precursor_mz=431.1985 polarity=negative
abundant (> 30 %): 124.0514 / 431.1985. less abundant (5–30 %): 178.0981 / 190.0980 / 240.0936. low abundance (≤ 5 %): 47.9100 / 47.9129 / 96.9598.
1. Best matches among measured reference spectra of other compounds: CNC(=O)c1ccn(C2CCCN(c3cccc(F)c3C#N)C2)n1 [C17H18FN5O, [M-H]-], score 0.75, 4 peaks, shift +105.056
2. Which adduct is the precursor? [M-H]-
3. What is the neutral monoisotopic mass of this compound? 432.2074
4. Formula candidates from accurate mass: C23H35ClF2OS (-1.7 ppm), C24H25FN6O (-3.7 ppm), C22H32F3O3P (+3.8 ppm); 66 CHNOPSFCl formulas within 5 ppm
5. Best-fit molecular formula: C24H25FN6O
6. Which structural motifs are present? benzene ring; piperidine; imidazole; pyrimidine; aryl fluoride
7. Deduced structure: CN(c1nccc(=O)[nH]1)C1CCN(c2nc3ccccc3n2Cc2ccc(F)cc2)CC1
8. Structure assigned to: Mizolastine
9. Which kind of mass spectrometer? Orbitrap ID-X
10. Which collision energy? NCE 20
